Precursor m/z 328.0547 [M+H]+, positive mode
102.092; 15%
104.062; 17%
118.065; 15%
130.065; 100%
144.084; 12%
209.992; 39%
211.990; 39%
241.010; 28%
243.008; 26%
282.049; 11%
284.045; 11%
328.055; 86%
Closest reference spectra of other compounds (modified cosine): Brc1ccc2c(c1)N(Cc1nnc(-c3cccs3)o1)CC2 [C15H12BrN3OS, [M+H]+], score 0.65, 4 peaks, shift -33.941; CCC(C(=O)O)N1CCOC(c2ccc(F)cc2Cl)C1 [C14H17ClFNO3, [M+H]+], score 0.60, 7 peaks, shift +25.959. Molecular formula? C14H18BrNO3. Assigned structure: CCC(C(=O)O)N1CCOC(c2ccccc2Br)C1. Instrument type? Bruker timsTOF Pro 2. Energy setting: stepped 20/40/60 eV. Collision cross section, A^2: 165.0.
